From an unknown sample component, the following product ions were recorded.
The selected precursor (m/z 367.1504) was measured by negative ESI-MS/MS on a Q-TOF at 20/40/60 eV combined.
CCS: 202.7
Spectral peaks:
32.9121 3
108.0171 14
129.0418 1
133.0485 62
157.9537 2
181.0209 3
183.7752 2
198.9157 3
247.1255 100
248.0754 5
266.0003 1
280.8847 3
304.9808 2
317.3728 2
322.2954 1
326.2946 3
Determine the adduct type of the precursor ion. [M-H]-. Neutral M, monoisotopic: 368.1570. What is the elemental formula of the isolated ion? C18H24FN2O3S-. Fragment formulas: 247.1255 C14H16FN2O-. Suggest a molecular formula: C18H25FN2O3S. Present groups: amide; sulfonamide; benzene ring; pyrrolidine; aryl fluoride. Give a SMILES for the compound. CCCCS(=O)(=O)N1CCCC1C(=O)NC1CCc2cc(F)ccc21. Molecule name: 1-(butane-1-sulfonyl)-N-(5-fluoro-2,3-dihydro-1H-inden-1-yl)pyrrolidine-2-carboxamide.
